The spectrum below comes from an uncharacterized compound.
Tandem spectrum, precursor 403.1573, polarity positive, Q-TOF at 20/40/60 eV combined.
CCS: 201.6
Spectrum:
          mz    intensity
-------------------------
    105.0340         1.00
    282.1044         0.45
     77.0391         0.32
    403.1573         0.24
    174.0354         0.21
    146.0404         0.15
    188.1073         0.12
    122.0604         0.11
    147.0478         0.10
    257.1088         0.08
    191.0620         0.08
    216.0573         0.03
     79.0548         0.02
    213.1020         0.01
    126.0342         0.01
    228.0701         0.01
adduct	[M+H]+
neutral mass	402.1492
precursor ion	C23H20FN4O2+
fragments	282.1044 C16H13FN3O+, 216.0573 C11H7FN3O+, 188.1073 C12H14NO+, 147.0478 C9H6FN+, 146.0404 C9H5FN+, 122.0604 C7H8NO+, 105.0340 C7H5O+, 77.0391 C6H5+
diagnostic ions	105.0340 = benzoyl, 77.0391 = phenyl
formula	C23H19FN4O2
rdbe	16
groups	amide, benzene ring, pyridine, aryl fluoride
name	N-{1-[5-(8-fluoroquinolin-3-yl)-1,2,4-oxadiazol-3-yl]cyclopentyl}benzamide
smiles	O=C(NC1(c2noc(-c3cnc4c(F)cccc4c3)n2)CCCC1)c1ccccc1
